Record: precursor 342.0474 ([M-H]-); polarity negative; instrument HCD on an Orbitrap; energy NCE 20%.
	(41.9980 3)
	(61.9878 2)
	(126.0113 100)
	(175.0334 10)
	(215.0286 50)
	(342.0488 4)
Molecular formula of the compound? C17H14ClN3OS. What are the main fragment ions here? 215.0286 C11H7N2OS-; 126.0113 C6H5ClN-; 41.9980 CNO-. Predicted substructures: urea; benzene ring; pyridine; thiophene; aryl chloride. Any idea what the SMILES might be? O=C(NCc1ccnc(-c2cccs2)c1)Nc1ccccc1Cl.
